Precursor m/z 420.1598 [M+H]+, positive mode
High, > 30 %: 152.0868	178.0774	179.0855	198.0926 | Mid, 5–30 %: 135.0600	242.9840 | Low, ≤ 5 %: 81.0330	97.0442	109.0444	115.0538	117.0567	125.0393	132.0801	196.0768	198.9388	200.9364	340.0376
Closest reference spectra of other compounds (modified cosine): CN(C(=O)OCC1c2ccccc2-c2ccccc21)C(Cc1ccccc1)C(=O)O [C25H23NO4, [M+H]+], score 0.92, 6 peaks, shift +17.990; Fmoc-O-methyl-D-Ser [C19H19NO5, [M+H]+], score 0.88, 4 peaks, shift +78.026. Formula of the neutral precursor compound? C25H22FNO4. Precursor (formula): C25H23FNO4+. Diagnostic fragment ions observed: 109.0444 = fluorobenzyl. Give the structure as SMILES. CC(Cc1ccccc1F)(NC(=O)OCC1c2ccccc2-c2ccccc21)C(=O)O. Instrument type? Orbitrap ID-X. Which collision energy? merged NCE 15/20/60.
